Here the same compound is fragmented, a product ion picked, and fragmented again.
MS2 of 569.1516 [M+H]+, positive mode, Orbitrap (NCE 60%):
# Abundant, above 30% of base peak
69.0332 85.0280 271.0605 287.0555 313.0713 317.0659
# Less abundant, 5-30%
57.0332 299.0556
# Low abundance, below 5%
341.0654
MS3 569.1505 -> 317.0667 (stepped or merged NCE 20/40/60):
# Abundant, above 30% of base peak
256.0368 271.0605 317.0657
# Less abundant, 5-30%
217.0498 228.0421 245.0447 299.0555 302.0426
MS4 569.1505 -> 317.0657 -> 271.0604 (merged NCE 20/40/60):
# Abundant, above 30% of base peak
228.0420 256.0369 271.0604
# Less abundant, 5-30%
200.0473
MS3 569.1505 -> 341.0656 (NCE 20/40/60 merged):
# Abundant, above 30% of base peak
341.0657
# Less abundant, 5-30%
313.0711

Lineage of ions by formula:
C25H29O15+ -(C9H16O8)-> C16H13O7+ -(CH2O2)-> C15H11O5+
C25H29O15+ -(C7H16O8)-> C18H13O7+
{"formula": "C25H28O15", "class": "Benzopyrans / 1-benzopyrans", "smiles": "COc1cc2c(=O)c3c(O)c(C4OC(COC5OCC(O)(CO)C5O)C(O)C(O)C4O)c(O)cc3oc2cc1O", "name": "Polygalaxanthone III", "main_family": "Polygalaceae"}
